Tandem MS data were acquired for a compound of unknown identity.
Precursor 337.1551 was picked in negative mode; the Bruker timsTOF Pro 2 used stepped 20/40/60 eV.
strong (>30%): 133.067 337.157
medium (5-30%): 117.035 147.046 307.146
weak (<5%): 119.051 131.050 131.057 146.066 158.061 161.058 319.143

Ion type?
[M-H]-
Molecular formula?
C20H22N2O3
Please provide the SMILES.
O=C(NCC)c1cccc(CNC(=O)C2COc3ccccc3C2)c1
